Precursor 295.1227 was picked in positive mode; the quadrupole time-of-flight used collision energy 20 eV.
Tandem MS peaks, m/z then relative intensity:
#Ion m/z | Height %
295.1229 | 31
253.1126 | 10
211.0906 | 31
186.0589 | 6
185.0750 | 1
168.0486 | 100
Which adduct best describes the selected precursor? [M+H]+
Determine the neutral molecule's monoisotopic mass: 294.1150
Q: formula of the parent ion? C13H19N4O2S+
Formula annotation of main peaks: 253.1126 C11H17N4OS+; 211.0906 C10H15N2OS+; 168.0486 C8H10NOS+
Neutral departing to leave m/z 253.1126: C2H2O
Empirical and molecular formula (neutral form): C13H18N4O2S
How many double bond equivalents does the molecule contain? 7
SMILES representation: Cc1nc(CN(C)C(=O)c2csc(CC(C)C)n2)no1
